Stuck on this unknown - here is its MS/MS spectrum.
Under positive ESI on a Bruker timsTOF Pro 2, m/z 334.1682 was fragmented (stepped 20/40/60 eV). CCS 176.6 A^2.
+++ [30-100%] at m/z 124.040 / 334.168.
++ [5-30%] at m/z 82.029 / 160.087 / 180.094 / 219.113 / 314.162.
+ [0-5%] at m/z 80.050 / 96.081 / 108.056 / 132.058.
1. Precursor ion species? [M+H]+
2. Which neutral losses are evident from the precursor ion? FH (hydrogen fluoride) to 314.162
3. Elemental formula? C16H20FN5O2
4. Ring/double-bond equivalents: 9
5. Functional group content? amide, pyrrolidine
6. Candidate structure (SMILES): Cc1noc(C)c1C(=O)N(C)CC1CC(F)CN1c1cccnn1
